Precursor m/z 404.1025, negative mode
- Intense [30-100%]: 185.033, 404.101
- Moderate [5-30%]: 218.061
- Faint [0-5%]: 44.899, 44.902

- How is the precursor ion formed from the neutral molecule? [M-H]-
- Molecular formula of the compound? C20H15F4N3O2
- Peak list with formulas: 185.033 C8H4F3N2-
- Output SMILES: CC(O)(Cn1ccc2cc(F)ccc21)C(=O)Nc1ccc(C#N)c(C(F)(F)F)c1
- Name: (R)-UT-155
- Which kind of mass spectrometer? Orbitrap ID-X
- Collision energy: NCE 20%
